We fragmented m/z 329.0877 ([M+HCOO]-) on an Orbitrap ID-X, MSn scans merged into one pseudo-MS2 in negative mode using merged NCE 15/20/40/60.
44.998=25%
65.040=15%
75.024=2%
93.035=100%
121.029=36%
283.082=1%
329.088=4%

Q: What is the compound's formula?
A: C13H16O7
Q: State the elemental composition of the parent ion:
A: C14H17O9-
Q: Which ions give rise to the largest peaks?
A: 121.029 C7H5O2-; 93.035 C6H5O-; 65.040 C5H5-; 44.998 CHO2-
Q: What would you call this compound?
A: Helicin
Q: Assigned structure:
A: O=Cc1ccccc1OC1OC(CO)C(O)C(O)C1O
Q: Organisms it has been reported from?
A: Crepis foetida
